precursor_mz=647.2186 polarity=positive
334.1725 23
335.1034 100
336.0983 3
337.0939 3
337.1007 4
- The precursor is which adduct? [2M+Na]+
- Which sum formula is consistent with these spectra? C14H20N2O4S
- Identify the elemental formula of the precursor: C28H40N4NaO8S2+
- Fragment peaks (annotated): 335.1034 C14H20N2NaO4S+
- MS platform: Bruker timsTOF Pro 2
- CE: 20 eV
- Collision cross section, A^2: 257.4
